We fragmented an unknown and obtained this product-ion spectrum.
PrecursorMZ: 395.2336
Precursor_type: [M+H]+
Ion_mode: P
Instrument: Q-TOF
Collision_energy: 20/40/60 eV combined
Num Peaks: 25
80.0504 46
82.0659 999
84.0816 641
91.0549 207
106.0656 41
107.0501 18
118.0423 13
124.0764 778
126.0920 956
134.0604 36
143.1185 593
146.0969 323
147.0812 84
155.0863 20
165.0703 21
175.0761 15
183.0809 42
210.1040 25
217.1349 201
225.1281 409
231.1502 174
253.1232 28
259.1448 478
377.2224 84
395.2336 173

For [M+H]+ the neutral molecule weighs 395.2336 - 1.0073 = 394.2263.
Candidates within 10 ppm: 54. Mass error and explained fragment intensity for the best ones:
C17H30N8OS 0.0 ppm, 99%
C24H30N2O3 +1.7 ppm, 100%
C18H31N6O2P +4.3 ppm, 99%
C17H27FN8O2 +5.6 ppm, 99%
Formula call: C24H30N2O3 | +1.7 ppm | RDBE 11
Peak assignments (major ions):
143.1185 C7H15N2O+, loss of C17H16O2
126.0920 C7H12NO+, loss of C17H19NO2
124.0764 C7H10NO+, loss of C17H21NO2
84.0816 C5H10N+, loss of C19H21NO3; tetrahydropyridinium (piperidine type)
82.0659 C5H8N+, loss of C19H23NO3
Substructures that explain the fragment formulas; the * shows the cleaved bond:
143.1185 *NC1CCN(C(C)=O)CC1
126.0920 *C1CCN(C(C)=O)CC1
124.0764 *C1CCN(C(C)=O)CC1
84.0816 *C1CCN(*)CC1
Solution: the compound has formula C24H30N2O3 and SMILES CC(=O)N1CCC(NC(=O)C(Oc2cccc(C(C)C)c2)c2ccccc2)CC1.
